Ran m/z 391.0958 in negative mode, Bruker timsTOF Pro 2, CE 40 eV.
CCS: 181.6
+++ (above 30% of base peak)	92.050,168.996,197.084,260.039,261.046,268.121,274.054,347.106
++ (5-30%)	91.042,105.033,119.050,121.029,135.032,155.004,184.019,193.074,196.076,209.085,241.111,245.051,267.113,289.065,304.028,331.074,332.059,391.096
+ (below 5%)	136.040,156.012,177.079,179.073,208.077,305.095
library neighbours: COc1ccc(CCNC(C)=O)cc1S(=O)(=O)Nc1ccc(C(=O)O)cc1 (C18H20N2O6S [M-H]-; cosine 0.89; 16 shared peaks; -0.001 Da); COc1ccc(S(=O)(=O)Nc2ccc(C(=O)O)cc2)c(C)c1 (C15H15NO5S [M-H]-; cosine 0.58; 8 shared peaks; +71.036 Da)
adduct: [M-H]-
candidate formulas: C13H21ClN6O4S (-0.7 ppm), C18H20N2O6S (-2.9 ppm), C22H20N2OS2 (+3.5 ppm), C13H23F2O9P (-4.3 ppm), C11H22F2N4O5S2 (+7.9 ppm); 182 CHNOPSFCl formulas within 10 ppm
formula: C18H20N2O6S
fragments: 347.106 C17H19N2O4S-, 274.054 C14H12NO3S-, 260.039 C13H10NO3S-, 168.996 C7H5O3S-, 92.050 C6H6N-
smiles: COc1ccc(CCNC(C)=O)cc1S(=O)(=O)Nc1cccc(C(=O)O)c1
